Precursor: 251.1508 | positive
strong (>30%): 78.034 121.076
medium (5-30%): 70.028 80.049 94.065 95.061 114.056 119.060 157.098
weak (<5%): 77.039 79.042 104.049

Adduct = [M+H]+
Neutral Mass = 250.1430
Formula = C12H18N4O2
Fragments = 121.076 C7H9N2+; 78.034 C5H4N+; 70.028 C3H4NO+
Smiles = O=C(NCCNc1ccccn1)N1CCOCC1
Instrument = Bruker timsTOF Pro 2
Collision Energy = 60 eV
Ccs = 156.8
